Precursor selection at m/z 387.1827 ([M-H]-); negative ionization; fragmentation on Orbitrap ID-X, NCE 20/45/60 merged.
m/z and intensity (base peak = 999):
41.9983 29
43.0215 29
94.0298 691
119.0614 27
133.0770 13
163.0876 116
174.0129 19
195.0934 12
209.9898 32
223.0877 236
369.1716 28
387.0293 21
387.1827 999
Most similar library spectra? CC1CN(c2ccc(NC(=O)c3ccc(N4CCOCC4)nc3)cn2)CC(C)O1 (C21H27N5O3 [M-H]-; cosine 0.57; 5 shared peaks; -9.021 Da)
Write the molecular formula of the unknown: C23H24N4O2
Label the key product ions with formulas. 223.0877 C14H11N2O-, 163.0876 C9H11N2O-
Neutral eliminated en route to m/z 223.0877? C9H12N2O
Rings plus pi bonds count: 14
Detected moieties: amide; benzene ring; pyridine; morpholine
Top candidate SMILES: Cc1ccc(Cc2ccccn2)cc1NC(=O)c1cncc(N2CCOCC2)c1
